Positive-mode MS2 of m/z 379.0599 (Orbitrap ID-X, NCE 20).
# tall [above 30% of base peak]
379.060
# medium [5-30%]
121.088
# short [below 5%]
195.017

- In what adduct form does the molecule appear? [M+H]+
- Best-fit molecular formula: C17H18N2O2S3
- Write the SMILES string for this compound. O=S(=O)(Nc1cc(C)cc(C)c1)c1cc(-c2nc(C)cs2)sc1C
- Best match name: N-(3,5-dimethylphenyl)-2-methyl-5-(4-methyl-1,3-thiazol-2-yl)thiophene-3-sulfonamide
